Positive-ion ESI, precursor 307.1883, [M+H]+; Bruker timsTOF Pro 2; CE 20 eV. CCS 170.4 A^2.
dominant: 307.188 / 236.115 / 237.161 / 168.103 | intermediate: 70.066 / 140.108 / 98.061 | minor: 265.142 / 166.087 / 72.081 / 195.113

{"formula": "C14H22N6O2", "groups": "amide; lactam; pyrrolidine", "smiles": "CC(C)N1CC(C(=O)N2CCCC2c2nnn[nH]2)CCC1=O"}
